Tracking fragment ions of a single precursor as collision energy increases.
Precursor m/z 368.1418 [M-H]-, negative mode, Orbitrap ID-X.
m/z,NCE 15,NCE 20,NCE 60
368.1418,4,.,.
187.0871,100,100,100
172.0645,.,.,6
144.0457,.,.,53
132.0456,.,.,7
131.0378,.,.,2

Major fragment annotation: 187.0871 C11H11N2O-; 144.0457 C9H6NO-. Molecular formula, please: C20H20FN3O3. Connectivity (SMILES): COc1cc(F)cc(CNC(=O)N2CCC3(C2)C(=O)Nc2ccccc23)c1.
